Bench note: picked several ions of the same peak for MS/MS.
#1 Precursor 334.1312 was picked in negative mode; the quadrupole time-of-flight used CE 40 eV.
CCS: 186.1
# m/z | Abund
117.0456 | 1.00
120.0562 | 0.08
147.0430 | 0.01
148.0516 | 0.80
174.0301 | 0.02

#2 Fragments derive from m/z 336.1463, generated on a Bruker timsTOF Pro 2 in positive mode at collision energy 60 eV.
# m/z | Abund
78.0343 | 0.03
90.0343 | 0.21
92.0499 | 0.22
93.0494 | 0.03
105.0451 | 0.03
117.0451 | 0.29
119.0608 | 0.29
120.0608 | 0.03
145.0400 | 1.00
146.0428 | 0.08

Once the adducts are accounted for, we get 335.1385 from 334.1312 as [M-H]-; 335.1390 from 336.1463 as [M+H]+.
FORMULA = C18H17N5O2
FRAGMENTS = from the [M-H]- precursor, 148.0516 C7H6N3O-; 120.0562 C6H6N3-; 117.0456 C7H5N2-
SMILES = CC(C)n1nc(-c2ccco2)cc1NC(=O)c1cnn2ccccc12
NAME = N-[3-(furan-2-yl)-1-(propan-2-yl)-1H-pyrazol-5-yl]pyrazolo[1,5-a]pyridine-3-carboxamide
